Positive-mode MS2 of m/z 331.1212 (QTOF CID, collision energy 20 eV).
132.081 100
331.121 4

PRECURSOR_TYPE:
[M+H]+
Formula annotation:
C18H19ClN2O2
Peak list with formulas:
132.081 C9H10N+
Proposed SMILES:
COc1cc(Cl)c(C)cc1NC(=O)CN1CCc2ccccc21
